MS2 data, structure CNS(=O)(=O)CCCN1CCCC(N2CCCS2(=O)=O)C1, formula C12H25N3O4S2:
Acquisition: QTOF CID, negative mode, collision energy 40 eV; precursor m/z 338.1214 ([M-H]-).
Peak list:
mz	RelativeIntensity	annotation
90.984	45	C2H3O2S-
91.980	51	CH2NO2S-
93.997	999	CH4NO2S-
120.010	46
120.014	123	C3H6NO2S-
222.132	26
296.109	30	C10H22N3O3S2-
Ion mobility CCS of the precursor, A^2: 184.3
